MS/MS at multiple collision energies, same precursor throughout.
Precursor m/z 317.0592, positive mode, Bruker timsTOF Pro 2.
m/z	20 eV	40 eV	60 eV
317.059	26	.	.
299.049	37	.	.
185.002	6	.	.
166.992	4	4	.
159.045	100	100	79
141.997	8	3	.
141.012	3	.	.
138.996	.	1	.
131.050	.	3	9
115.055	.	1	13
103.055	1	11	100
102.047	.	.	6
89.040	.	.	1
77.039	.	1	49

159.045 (C10H7O2+) rules the low-energy spectrum, and 103.055 (C8H7+) rules the high-energy one.
So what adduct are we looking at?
[M+H]+
What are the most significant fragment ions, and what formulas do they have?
299.049 C15H11N2O3S+; 159.045 C10H7O2+; 115.055 C9H7+; 103.055 C8H7+; 77.039 C6H5+
Candidate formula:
C15H12N2O4S
Identify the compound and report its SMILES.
Cc1c(C(=O)NCc2nc(C(=O)O)cs2)oc2ccccc12
